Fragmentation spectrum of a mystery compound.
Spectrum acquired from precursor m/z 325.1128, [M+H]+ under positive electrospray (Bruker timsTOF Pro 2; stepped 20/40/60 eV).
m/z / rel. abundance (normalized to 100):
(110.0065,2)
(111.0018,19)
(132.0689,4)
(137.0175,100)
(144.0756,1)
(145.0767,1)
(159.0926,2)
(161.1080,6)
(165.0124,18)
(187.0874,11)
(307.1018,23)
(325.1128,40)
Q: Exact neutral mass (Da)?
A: 324.1045
Q: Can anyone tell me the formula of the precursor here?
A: C17H17N4OS+
Q: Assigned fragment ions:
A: 307.1018 C17H15N4S+, 187.0874 C11H11N2O+, 165.0124 C7H5N2OS+, 161.1080 C10H13N2+, 137.0175 C6H5N2S+
Q: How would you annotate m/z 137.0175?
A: C6H5N2S+
Q: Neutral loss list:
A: H2O (water) to 307.1018
Q: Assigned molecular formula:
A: C17H16N4OS
Q: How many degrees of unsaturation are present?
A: 12
Q: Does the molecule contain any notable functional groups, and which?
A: amide, benzene ring, indole, imidazole, thiazole
Q: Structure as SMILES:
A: CCn1ccc2cc(NC(=O)Cc3cn4ccsc4n3)ccc21
Q: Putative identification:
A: N-(1-ethyl-1H-indol-5-yl)-2-{imidazo[2,1-b][1,3]thiazol-6-yl}acetamide
